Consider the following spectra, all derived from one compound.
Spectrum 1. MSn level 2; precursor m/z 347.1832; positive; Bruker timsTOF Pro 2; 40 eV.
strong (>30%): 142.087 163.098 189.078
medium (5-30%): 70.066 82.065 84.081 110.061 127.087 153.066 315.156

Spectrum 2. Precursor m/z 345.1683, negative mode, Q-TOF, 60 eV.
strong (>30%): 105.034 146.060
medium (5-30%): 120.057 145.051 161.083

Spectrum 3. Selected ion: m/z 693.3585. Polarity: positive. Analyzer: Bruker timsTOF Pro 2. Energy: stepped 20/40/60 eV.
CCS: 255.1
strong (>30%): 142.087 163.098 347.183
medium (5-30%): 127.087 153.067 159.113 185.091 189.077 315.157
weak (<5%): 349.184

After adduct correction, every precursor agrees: 346.1759 from 347.1832 as [M+H]+; 346.1756 from 345.1683 as [M-H]-; 346.1756 from 693.3585 as [2M+H]+.
formula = C16H22N6O3
fragments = from the [M+H]+ precursor, 189.078 C9H9N4O+, 163.098 C8H11N4+, 153.066 C7H9N2O2+, 142.087 C7H12NO2+, 127.087 C6H11N2O+
smiles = COC(=O)N1CCCC(NC(=O)Nc2cnc3c(c2)c(C)nn3C)C1
